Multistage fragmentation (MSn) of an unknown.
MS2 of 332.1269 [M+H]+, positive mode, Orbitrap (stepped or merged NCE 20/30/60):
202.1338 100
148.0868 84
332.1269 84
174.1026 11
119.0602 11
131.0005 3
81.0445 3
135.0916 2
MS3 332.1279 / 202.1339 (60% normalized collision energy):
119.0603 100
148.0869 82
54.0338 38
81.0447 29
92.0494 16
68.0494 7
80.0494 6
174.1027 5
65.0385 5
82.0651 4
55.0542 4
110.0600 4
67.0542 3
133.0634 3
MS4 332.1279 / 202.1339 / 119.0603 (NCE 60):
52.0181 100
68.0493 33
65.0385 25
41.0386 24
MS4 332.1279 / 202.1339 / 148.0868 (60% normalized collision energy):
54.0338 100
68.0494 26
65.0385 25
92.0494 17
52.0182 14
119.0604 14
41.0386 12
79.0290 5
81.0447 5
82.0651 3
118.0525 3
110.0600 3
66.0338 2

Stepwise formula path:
C16H19ClN5O+, minus C4H3ClN2O gives C12H16N3+, minus C5H9N gives C7H7N2+
C16H19ClN5O+, minus C4H3ClN2O gives C12H16N3+, minus C4H6 gives C8H10N3+
{"formula": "C16H18ClN5O", "smiles": "C1CC(Oc2ncc(Cl)cn2)CCN1c1ccnc(C2CC2)n1"}
